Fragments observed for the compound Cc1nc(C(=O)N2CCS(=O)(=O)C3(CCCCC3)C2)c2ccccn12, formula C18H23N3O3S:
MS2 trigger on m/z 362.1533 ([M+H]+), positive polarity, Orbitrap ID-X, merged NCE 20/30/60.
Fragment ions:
90.0341 <3>, 104.0495 <3>, 105.0448 <6>, 119.0367 <4>, 131.0605 <43> C8H7N2+, 159.0554 <100> C9H7N2O+, 177.0660 <81>, 362.1535 <8> C18H24N3O3S+
